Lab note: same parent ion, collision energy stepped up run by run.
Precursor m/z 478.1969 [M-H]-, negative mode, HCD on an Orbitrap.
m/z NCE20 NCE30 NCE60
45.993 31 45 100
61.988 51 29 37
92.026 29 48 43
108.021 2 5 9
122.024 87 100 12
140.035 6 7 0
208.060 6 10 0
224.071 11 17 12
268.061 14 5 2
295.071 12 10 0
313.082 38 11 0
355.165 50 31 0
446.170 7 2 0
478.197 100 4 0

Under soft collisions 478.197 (C26H28N3O6-) leads; under hard collisions 45.993 (NO2-) leads.
FORMULA	C26H29N3O6
CLASS	Organoheterocyclic compounds > Pyridines and derivatives > Hydropyridines
SMILES	COC(=O)C1=C(C)NC(C)=C(C(=O)OCCN(C)Cc2ccccc2)C1c1cccc([N+](=O)[O-])c1
NAME	Nicardipine
